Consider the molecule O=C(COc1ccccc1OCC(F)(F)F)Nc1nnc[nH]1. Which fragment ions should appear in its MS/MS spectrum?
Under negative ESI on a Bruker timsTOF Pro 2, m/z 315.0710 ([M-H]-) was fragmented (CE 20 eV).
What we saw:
123.0316 [40] | 191.0324 [33] | 215.0573 [9] | 217.0533 [8] | 237.0593 [10] | 257.0658 [46] | 315.0715 [100]
Ion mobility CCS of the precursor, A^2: 163.3
